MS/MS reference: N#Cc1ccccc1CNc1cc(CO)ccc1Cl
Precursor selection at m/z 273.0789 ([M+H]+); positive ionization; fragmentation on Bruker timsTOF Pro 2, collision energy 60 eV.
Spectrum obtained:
- STRONG (>30%): 89.0386 [C7H5+],116.0497 [C8H6N+],94.0651 [C6H8N+],93.0571 [C6H7N+],77.0387 [C6H5+]
- MEDIUM (5-30%): 219.0904 [C15H11N2+],218.0837 [C15H10N2+],165.0700,190.0660 [C14H8N+],128.0261 [C6H7ClN+],140.0267 [C7H7ClN+],104.0491 [C7H6N+],191.0719 [C14H9N+],90.0341 [C6H4N+],192.0793 [C14H10N+],92.0495 [C6H6N+]
Collision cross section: 159.8
